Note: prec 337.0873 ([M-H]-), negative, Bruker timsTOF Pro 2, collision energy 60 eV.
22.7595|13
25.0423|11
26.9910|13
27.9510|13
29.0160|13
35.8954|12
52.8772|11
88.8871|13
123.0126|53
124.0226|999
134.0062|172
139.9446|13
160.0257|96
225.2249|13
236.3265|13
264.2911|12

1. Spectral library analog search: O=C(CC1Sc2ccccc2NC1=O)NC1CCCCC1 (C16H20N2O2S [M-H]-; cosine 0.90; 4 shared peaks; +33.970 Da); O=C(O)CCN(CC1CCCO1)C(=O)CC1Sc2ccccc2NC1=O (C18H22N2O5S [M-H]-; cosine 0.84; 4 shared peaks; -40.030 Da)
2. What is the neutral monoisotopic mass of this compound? 338.0936
3. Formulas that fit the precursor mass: C15H18N2O5S (+2.8 ppm), C14H19N4O2PS (-6.1 ppm), C11H20FN4O3PS (-9.5 ppm), C18H12F2N4O (-9.9 ppm); 95 CHNOPSFCl formulas within 10 ppm
4. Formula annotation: C15H18N2O5S
5. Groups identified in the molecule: carboxylic acid; amide; lactam; methoxy; thioether; benzene ring
6. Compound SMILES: COCCN(CC(=O)O)C(=O)CC1Sc2ccccc2NC1=O
7. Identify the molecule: 2-[N-(2-methoxyethyl)-2-(3-oxo-3,4-dihydro-2H-1,4-benzothiazin-2-yl)acetamido]acetic acid
